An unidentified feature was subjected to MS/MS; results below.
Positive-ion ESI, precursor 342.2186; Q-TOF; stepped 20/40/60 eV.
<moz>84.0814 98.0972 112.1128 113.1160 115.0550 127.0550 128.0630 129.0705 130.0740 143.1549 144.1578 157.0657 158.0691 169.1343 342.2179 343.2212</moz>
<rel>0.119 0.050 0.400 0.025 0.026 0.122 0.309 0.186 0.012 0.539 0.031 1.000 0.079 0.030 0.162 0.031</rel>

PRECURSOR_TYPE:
[M+H]+
Which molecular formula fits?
C20H27N3O2
Which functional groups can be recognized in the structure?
tertiary amine; urea; benzene ring; furan
Identified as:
3-{[1-(dimethylamino)cyclobutyl]methyl}-1-[(furan-2-yl)(phenyl)methyl]-3-methylurea
In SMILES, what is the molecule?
c1ccoc1C(NC(=O)N(C)CC1(N(C)C)CCC1)c1ccccc1
